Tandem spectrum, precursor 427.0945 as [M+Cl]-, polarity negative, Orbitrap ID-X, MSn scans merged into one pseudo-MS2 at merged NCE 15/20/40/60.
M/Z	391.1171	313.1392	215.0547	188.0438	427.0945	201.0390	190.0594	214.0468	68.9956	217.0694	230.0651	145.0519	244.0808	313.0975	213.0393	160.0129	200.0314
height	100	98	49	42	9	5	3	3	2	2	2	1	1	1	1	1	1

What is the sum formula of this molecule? C14H19F3N6O2S. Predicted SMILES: Cc1c(NCC2CCCN2S(C)(=O)=O)nn2c(C(F)(F)F)nnc2c1C.
